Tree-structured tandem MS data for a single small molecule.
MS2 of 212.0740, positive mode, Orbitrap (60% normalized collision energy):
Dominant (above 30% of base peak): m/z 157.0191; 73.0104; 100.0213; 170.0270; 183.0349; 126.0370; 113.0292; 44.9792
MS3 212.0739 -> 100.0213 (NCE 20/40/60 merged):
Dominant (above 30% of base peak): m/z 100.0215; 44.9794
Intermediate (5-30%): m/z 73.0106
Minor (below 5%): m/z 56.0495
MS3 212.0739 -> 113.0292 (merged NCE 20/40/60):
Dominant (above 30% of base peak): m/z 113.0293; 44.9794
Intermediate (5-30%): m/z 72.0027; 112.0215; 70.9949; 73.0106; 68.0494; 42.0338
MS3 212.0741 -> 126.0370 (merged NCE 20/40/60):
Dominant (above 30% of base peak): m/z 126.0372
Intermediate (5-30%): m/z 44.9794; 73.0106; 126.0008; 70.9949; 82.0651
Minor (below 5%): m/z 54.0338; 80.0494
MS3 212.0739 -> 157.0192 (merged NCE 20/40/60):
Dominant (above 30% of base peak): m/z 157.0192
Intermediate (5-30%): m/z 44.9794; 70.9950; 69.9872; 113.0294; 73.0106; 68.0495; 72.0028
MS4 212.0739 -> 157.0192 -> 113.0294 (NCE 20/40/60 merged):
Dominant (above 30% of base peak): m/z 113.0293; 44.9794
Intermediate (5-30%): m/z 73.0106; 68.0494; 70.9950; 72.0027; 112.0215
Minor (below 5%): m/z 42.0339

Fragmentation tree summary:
C10H14NO2S+ -(C6H8O2)-> C4H6NS+
C10H14NO2S+ -(C5H7O2)-> C5H7NS+
C10H14NO2S+ -(C4H6O2)-> C6H8NS+
C10H14NO2S+ -(C4H7)-> C6H7NO2S+ -(CO2)-> C5H7NS+
ADDUCT: [M+H]+
FORMULA: C10H13NO2S
SMILES: Cc1nc(C2CCCC2)sc1C(=O)O
